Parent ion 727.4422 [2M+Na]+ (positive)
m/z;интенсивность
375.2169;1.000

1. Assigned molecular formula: C21H28N4O
2. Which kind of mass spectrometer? Bruker timsTOF Pro 2
3. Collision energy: 20 eV
4. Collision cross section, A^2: 263.7
